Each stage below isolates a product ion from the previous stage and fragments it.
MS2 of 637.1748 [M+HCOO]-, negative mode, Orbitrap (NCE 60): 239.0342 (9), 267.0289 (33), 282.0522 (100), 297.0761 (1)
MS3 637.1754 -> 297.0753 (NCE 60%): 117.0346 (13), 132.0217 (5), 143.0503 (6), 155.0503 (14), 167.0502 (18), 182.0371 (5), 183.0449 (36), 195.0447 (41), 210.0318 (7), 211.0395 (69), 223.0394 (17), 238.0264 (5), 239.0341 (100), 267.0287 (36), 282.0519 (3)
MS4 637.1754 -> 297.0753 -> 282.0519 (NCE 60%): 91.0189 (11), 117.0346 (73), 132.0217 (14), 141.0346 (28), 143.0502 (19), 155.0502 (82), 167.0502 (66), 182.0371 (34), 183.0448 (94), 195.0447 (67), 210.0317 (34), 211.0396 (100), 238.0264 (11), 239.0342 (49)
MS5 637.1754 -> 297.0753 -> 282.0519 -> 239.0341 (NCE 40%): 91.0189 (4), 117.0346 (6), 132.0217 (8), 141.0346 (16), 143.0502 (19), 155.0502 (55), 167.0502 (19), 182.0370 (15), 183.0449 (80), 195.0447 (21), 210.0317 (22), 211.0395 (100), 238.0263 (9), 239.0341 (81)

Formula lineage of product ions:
C29H33O16- -(C12H20O11)-> C17H13O5- -(CH3)-> C16H10O5- -(C2H3O)-> C14H7O4-
Formula	C28H32O14
Smiles	C1(O)C(OCC2OC(Oc3ccc4c(=O)c(-c5ccc(OC)cc5)coc4c3OC)C(O)C(O)C2O)OCC1(O)CO
